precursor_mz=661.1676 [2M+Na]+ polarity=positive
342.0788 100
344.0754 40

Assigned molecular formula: C16H15ClFN3O. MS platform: Bruker timsTOF Pro 2. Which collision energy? 20 eV. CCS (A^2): 269.5.
